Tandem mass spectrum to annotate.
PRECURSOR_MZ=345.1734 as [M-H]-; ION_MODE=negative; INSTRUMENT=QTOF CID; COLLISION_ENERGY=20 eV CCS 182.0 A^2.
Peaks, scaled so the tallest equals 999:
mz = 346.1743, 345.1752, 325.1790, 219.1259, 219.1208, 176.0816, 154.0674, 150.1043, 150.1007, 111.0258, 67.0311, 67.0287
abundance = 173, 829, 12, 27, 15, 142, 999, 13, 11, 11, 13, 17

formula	C18H23FN4O2
smiles	COc1cccc(F)c1C(C)NC(=O)N1CCCCC1c1cn[nH]c1
